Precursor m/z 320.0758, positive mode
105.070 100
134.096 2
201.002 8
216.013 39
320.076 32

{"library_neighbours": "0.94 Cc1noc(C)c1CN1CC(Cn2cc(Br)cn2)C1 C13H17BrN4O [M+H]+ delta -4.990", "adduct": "[M+H]+", "neutral_mass": "319.0684", "formula": "C15H18BrN3", "precursor_ion": "C15H19BrN3+", "smiles": "CC(c1ccccc1)N1CC(Cn2cc(Br)cn2)C1", "instrument": "Orbitrap ID-X", "collision_energy": "NCE 30"}
